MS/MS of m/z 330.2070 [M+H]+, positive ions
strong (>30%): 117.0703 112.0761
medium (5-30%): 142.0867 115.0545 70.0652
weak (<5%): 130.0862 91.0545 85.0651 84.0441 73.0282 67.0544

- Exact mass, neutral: 329.1991
- Which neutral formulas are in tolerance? C11H29FN5O3P (+1.6 ppm), C20H27NO3 (+1.9 ppm), C14H28N5O2P (+5.0 ppm), C18H26F3NO (+9.3 ppm); 18 CHNOPSFCl formulas within 10 ppm
- What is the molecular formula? C20H27NO3
- Indicative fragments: 91.0545 = benzyl/tropylium
- What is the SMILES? C1(N(C(=O)CCOC2CCOCC2)C2CCc3ccccc32)CC1
- Which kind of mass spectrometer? Bruker timsTOF Pro 2
- Which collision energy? 40 eV
- CCS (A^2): 182.7
